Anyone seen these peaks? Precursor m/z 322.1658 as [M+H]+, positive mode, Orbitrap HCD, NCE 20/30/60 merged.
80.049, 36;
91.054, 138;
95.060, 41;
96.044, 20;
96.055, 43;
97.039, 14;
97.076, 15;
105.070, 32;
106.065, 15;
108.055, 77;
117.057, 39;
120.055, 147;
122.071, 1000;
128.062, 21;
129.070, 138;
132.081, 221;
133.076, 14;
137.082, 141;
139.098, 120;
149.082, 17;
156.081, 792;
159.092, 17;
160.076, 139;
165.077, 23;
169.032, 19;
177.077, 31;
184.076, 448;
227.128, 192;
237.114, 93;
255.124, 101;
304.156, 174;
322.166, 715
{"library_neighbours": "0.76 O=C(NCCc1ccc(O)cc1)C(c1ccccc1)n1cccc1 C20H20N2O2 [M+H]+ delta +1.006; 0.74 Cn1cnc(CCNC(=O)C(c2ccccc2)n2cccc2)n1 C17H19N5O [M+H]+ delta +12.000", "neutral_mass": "321.1590", "formula": "C18H19N5O", "fragments": "184.076 C12H10NO+; 156.081 C11H10N+; 122.071 C6H8N3+", "smiles": "O=C(NCCNc1ncccn1)C(c1ccccc1)n1cccc1"}
